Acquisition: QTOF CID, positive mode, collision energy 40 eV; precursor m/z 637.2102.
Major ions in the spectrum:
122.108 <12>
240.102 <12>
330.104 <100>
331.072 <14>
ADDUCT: [2M+Na]+
NEUTRAL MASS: 307.1103
FORMULA: C13H17N5O2S
SMILES: COC1CC(c2nnc(C)o2)N(c2nc(C3CC3)ns2)C1
